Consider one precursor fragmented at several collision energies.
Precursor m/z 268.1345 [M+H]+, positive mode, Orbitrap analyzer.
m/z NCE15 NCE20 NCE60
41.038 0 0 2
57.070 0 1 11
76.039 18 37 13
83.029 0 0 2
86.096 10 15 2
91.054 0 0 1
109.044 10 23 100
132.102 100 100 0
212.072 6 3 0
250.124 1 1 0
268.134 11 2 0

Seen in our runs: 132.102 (C6H14NO2+) tops the low-energy scan, 109.044 (C7H6F+) tops the high-energy scan.
1. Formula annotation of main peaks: 132.102 C6H14NO2+; 109.044 C7H6F+; 86.096 C5H12N+; 76.039 C2H6NO2+; 57.070 C4H9+
2. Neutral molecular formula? C14H18FNO3
3. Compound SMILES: O=C(Cc1ccccc1F)N(CC(=O)O)C(C)CC
